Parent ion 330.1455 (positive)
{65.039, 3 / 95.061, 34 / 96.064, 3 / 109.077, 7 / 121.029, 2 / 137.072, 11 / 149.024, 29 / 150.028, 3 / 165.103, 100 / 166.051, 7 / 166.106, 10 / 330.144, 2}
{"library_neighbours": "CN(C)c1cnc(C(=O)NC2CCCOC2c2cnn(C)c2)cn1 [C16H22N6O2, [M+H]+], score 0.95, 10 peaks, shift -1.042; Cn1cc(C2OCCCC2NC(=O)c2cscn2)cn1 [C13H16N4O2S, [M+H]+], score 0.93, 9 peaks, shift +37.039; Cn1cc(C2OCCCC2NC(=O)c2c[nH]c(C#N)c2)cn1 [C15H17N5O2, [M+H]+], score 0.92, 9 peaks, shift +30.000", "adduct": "[M+H]+", "candidate_formulas": "C10H25ClN5O3P (-0.4 ppm), C17H19N3O4 (+2.0 ppm), C10H24FN5O2S2 (+8.1 ppm); 46 CHNOPSFCl formulas within 10 ppm", "formula": "C17H19N3O4", "smiles": "Cn1cc(C2OCCCC2NC(=O)c2cccc3c2OCO3)cn1", "instrument": "Bruker timsTOF Pro 2", "collision_energy": "20/40/60 eV combined", "ccs": "178.3"}
